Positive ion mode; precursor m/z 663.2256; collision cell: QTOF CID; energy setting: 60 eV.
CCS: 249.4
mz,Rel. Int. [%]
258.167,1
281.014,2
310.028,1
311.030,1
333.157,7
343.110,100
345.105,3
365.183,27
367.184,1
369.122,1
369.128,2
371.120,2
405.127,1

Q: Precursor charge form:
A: [2M+Na]+
Q: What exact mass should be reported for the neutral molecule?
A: 320.1195
Q: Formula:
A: C16H20N2O3S
